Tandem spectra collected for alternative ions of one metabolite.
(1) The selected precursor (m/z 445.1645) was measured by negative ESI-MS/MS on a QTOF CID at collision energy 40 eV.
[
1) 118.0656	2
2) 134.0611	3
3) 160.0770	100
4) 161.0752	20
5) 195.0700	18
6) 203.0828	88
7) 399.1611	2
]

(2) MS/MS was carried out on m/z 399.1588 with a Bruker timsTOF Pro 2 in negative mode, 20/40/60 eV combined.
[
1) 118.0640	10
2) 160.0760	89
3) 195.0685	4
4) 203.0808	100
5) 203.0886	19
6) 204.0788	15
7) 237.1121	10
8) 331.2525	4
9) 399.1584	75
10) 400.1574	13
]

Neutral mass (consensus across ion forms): 400.1663 from 445.1645 as [M+HCOO]-, 400.1661 from 399.1588 as [M-H]-
Assigned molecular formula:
C21H25ClN4O2
Which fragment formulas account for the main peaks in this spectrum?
from the [M+HCOO]- precursor, 203.0828 C11H11N2O2-; 195.0700 C10H12ClN2-; 160.0770 C10H10NO-; 134.0611 C8H8NO-
Structure, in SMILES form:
CC(=O)Nc1cccc(C(C)NC(=O)N2CCN(c3cccc(Cl)c3)CC2)c1
